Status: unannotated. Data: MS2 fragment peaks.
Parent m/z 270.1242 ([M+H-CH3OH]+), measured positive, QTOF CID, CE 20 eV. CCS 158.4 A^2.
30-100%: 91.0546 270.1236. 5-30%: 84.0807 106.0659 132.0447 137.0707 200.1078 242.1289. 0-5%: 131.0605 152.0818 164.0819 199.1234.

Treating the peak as [M+H-CH3OH]+ leaves a neutral of 270.1242 + 31.0189 = 301.1431 Da.
Within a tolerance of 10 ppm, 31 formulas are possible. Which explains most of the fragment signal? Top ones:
C16H19N3O3 +1.6 ppm, 100%
C13H20FN3O4 -2.1 ppm, 100%
C11H20ClN7O +4.5 ppm, 83%
C10H20N7O2P +5.1 ppm, 99%
C9H16FN9O2 +6.8 ppm, 90%
Parsimony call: C16H19N3O3 (+1.6 ppm, RDBE 9) beats C13H20FN3O4, which covers the fragments equally but needs more heteroatom kinds.
Assign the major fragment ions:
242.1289 C14H16N3O+, loss of carbon monoxide (CO)
200.1078 C13H14NO+, loss of C2H2N2O
137.0707 C7H9N2O+, loss of C8H7NO
91.0546 C7H7+, loss of C8H9N3O2; benzyl/tropylium
84.0807 C5H10N+, loss of C10H6N2O2; tetrahydropyridinium (piperidine type)
Annotation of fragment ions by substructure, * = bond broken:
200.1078 *C(C(=O)N1CCCCC1*)c1ccccc1
137.0707 *CCCCC(*)c1ncon1
91.0546 *C(*)c1ccccc1
84.0807 *C1CCCCN1*
Solution: 2-methoxy-1-[2-(1,2,4-oxadiazol-3-yl)piperidin-1-yl]-2-phenylethan-1-one (C16H19N3O3), SMILES COC(C(=O)N1CCCCC1c1ncon1)c1ccccc1.
